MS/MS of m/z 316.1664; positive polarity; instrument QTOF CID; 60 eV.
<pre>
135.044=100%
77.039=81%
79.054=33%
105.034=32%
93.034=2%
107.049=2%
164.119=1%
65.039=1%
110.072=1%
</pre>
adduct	[M+H]+
neutral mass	315.1583
formula	C17H21N3O3
fragments	135.044 C8H7O2+, 105.034 C7H5O+, 79.054 C6H7+, 77.039 C6H5+
smiles	Cc1nnc(CC2CCC(NCc3cccc4c3OCO4)C2)o1
